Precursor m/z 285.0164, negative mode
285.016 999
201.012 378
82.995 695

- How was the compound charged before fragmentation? [M-H]-
- Elemental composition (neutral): C14H10N2OS2
- Connectivity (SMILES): O=C(Nc1ccc(-c2nccs2)cc1)c1cccs1
- Instrument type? Bruker timsTOF Pro 2
- Collision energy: stepped 20/40/60 eV
- CCS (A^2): 164.7
